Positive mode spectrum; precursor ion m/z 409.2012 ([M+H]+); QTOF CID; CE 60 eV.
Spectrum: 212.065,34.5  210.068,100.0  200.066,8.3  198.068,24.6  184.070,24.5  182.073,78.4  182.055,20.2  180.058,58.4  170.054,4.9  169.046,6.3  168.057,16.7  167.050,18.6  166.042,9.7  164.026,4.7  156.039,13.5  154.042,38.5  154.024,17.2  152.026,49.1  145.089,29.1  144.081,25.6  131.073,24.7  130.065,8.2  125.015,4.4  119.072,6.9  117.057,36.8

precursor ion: C20H30ClN4O3+
fragments: 210.068 C11H13ClNO+; 182.073 C10H13ClN+; 180.058 C10H11ClN+; 154.042 C8H9ClN+; 152.026 C8H7ClN+; 145.089 C10H11N+; 144.081 C10H10N+; 117.057 C8H7N+
formula: C20H29ClN4O3
rdbe: 8
smiles: O=C(CNC(=O)NCC1CCCC1)NCc1cc(Cl)ccc1N1CCOCC1
name: N-{[5-chloro-2-(morpholin-4-yl)phenyl]methyl}-2-{[(cyclopentylmethyl)carbamoyl]amino}acetamide
